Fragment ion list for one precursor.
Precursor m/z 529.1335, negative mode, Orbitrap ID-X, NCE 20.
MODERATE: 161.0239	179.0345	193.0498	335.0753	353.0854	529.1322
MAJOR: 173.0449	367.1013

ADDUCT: [M-H]-
FORMULA: C26H26O12
GROUPS: carboxylic acid, ester, phenol, alcohol, methoxy, benzene ring
SMILES: COc1ccc(C=CC(=O)OC2C(O)CC(O)(C(=O)O)CC2OC(=O)C=Cc2ccc(O)c(O)c2)cc1O
